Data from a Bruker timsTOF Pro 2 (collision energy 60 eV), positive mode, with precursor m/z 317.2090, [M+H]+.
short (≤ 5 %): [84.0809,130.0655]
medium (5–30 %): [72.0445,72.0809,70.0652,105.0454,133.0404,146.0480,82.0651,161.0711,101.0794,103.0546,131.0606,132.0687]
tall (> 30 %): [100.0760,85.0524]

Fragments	103.0546 C8H7+, 100.0760 C5H10NO+, 85.0524 C2H5N4+, 84.0809 C5H10N+, 82.0651 C5H8N+, 72.0809 C4H10N+, 72.0445 C3H6NO+, 70.0652 C4H8N+
Formula	C16H24N6O
Rdbe	8
Smiles	Cc1cccc(C)c1-n1nnnc1CNCC1CN(C)CCO1
